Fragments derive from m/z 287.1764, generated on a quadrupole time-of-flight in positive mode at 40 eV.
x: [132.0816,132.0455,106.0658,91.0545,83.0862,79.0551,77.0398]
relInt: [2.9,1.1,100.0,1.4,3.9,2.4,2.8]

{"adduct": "[M+H]+", "neutral_mass": "286.1681", "formula": "C17H22N2O2", "fragments": "106.0658 C7H8N+, 83.0862 C6H11+", "diagnostic_ions": "77.0398 = phenyl", "smiles": "C=C(C)CC(C)C(=O)N1Cc2ccccc2NC(=O)C1C"}
